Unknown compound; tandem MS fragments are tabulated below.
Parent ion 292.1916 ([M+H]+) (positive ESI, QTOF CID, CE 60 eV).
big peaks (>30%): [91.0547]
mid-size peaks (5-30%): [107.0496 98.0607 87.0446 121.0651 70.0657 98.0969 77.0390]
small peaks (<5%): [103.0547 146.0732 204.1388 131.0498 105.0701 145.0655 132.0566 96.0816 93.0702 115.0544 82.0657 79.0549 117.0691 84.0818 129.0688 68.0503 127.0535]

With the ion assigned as [M+H]+, the free molecule has mass 292.1916 - 1.0073 = 291.1843.
Within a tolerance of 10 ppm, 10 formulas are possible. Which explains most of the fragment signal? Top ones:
C17H25NO3 +3.0 ppm, 99%
C15H22FN5 -5.5 ppm, 81%
C10H22FN7O2 +8.3 ppm, 32%
Only C17H25NO3 explains m/z 87.0446, assigning it to C4H7O2+; C15H22FN5 does not.
Final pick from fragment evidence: C17H25NO3, at +3.0 ppm, RDBE 6.
Fragment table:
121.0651 C8H9O+, loss of C9H17NO2
107.0496 C7H7O+, loss of C10H19NO2
103.0547 C8H7+, loss of C9H19NO3
98.0969 C6H12N+, loss of C11H14O3
98.0607 C5H8NO+, loss of C12H18O2
91.0547 C7H7+, loss of C10H19NO3; benzyl/tropylium
87.0446 C4H7O2+, loss of C13H19NO
77.0390 C6H5+, loss of C11H21NO3; phenyl
70.0657 C4H8N+, loss of C13H18O3
Fragment-to-structure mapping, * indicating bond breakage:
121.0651 *Cc1ccccc1OC
107.0496 *c1ccccc1OC
91.0547 *Cc1ccccc1*
87.0446 *CCCC(=O)O
With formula C17H25NO3, the structure that explains the spectrum is COc1ccccc1CC1CCN(CCCC(=O)O)CC1.
